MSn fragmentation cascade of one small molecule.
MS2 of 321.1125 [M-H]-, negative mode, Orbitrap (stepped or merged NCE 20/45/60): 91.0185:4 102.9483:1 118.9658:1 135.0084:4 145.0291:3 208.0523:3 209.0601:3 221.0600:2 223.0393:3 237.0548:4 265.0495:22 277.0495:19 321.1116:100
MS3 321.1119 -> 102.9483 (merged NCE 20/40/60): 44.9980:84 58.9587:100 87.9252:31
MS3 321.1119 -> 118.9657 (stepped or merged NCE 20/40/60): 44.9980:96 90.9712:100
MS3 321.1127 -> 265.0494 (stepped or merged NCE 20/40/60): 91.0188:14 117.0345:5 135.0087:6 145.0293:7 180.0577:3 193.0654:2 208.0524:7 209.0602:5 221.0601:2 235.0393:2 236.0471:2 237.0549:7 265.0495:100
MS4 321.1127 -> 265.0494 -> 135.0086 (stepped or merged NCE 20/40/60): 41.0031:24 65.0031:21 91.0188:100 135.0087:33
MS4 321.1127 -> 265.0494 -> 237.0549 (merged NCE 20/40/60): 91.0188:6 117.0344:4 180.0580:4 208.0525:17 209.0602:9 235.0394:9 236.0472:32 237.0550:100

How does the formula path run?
C20H17O4- -(C4H8)-> C16H9O4- -(CO)-> C15H9O3-
- Anyone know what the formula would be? C20H18O4
- Biosynthetic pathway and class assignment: Shikimates and Phenylpropanoids > Isoflavonoids
- Translate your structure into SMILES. C(Cc1cc(-c2coc3cc(O)ccc3c2=O)ccc1O)=C(C)C
- Can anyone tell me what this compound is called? Neobavaisoflavone
- Anyone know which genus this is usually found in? Cullen
